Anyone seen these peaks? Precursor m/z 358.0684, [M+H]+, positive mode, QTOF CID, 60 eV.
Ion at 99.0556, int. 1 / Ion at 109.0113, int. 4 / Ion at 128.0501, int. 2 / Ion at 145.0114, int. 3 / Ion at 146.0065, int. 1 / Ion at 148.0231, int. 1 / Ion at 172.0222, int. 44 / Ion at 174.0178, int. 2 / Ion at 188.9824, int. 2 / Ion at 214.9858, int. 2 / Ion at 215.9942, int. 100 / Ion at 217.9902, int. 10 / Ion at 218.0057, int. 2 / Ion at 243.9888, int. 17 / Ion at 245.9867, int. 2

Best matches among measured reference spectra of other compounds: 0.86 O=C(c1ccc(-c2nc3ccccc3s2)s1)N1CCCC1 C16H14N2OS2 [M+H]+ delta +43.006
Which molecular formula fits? C17H15N3O2S2
Fragment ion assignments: 243.9888 C12H6NOS2+; 215.9942 C11H6NS2+
What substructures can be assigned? amide; lactam; benzene ring; thiophene; thiazole
Chemical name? 1-[5-(1,3-benzothiazol-2-yl)thiophene-2-carbonyl]-1,4-diazepan-5-one
Tentative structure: N1(C(=O)c2ccc(-c3nc4ccccc4s3)s2)CCNC(=O)CC1
